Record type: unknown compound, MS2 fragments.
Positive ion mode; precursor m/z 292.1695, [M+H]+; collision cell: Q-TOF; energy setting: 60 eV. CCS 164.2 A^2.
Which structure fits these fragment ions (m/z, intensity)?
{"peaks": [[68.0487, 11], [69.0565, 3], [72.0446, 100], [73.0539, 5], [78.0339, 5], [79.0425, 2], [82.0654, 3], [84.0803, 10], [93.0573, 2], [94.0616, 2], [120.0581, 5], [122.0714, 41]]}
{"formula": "C12H25N3O3S", "smiles": "CC(C)CS(=O)(=O)N1CCC(NC(=O)N(C)C)CC1"}
